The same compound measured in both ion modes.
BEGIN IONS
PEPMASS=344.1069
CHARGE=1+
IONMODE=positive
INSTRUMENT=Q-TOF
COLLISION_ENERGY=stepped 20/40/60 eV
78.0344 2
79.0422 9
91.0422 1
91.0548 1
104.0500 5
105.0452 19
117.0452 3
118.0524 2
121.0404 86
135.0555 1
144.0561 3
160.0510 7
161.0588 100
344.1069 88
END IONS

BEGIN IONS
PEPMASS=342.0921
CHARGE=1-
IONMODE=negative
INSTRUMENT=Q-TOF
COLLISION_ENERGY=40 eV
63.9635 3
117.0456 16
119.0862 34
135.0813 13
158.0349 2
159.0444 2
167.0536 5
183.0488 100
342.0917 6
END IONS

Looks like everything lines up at 343.0996 from 344.1069 as [M+H]+; 343.0994 from 342.0921 as [M-H]- neutral.
Which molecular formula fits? C17H17N3O3S. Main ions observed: from the [M-H]- precursor, 183.0488 C9H11O2S-, 167.0536 C9H11OS-, 119.0862 C9H11-, 117.0456 C7H5N2-, 63.9635 O2S-. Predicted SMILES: CC(C)c1cccc(S(=O)(=O)Nc2cc(-c3cccnc3)on2)c1.
